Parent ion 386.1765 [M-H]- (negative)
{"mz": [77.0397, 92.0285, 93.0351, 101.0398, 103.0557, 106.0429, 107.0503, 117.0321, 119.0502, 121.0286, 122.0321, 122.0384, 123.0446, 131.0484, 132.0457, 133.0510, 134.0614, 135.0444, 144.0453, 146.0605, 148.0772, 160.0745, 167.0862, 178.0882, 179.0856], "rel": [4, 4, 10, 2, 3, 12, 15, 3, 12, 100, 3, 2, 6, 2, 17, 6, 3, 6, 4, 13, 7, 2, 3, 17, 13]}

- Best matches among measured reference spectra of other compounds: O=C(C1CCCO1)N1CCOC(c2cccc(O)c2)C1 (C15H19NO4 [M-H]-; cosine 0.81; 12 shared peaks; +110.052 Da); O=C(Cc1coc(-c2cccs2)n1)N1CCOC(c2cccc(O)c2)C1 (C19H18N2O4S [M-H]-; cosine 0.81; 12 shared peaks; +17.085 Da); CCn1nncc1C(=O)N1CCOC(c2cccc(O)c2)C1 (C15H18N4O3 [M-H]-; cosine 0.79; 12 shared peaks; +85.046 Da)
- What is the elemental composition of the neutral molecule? C25H25NO3
- Which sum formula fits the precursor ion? C25H24NO3-
- Give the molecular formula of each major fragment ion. 179.0856 C14H11-; 178.0882 C10H12NO2-; 146.0605 C9H8NO-; 132.0457 C8H6NO-; 121.0286 C7H5O2-; 119.0502 C8H7O-; 107.0503 C7H7O-; 106.0429 C7H6O-
- Sum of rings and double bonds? 14
- Please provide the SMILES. O=C(CC(c1ccccc1)c1ccccc1)N1CCOC(c2cccc(O)c2)C1
- MS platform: Bruker timsTOF Pro 2
- Energy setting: 60 eV
- Collision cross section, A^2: 195.2
